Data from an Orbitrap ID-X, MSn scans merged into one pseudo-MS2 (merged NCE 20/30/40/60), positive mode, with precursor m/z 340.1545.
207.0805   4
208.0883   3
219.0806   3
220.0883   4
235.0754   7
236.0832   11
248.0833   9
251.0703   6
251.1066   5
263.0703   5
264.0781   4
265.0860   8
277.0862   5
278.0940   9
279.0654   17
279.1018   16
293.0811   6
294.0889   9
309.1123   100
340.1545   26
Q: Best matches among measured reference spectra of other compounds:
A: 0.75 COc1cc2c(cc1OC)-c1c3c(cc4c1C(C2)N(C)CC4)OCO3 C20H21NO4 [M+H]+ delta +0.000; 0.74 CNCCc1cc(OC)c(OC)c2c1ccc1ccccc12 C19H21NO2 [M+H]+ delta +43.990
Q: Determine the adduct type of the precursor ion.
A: [M+H]+
Q: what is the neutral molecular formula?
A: C20H21NO4
Q: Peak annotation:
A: 309.1123 C19H17O4+; 279.1018 C18H15O3+; 279.0654 C17H11O4+; 278.0940 C18H14O3+; 236.0832 C16H12O2+
Q: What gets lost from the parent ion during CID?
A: CH5N (methylamine) to 309.1123
Q: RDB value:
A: 11
Q: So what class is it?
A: Aporphines
Q: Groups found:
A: methoxy; tertiary amine; benzene ring
Q: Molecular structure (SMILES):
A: COc1ccc2c(c1OC)CC1c3c(cc4c(c3-2)OCO4)CCN1C
Q: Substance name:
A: Crebanine
Q: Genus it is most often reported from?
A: Stephania
